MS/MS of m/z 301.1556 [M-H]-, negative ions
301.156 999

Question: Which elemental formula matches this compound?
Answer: C17H22N2O3
Question: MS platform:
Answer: Orbitrap ID-X
Question: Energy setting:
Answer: NCE 20
